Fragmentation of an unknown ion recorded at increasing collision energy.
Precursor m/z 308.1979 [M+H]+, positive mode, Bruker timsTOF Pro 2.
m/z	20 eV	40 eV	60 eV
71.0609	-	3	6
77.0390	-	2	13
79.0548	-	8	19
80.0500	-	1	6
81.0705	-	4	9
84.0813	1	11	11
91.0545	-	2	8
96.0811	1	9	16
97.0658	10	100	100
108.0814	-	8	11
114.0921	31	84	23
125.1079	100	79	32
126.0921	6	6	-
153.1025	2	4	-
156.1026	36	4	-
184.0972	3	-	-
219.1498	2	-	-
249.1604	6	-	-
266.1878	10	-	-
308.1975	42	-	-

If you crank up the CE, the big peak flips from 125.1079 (C7H13N2+) to 97.0658 (C6H9O+).
- Identify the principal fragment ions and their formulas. 266.1878 C14H24N3O2+; 156.1026 C8H14NO2+; 125.1079 C7H13N2+; 114.0921 C6H12NO+; 108.0814 C7H10N+; 97.0658 C6H9O+; 96.0811 C6H10N+; 84.0813 C5H10N+
- Proposed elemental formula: C16H25N3O3
- Enter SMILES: CC(=O)NC(c1nc(C2CCCCC2)no1)C1CCOCC1
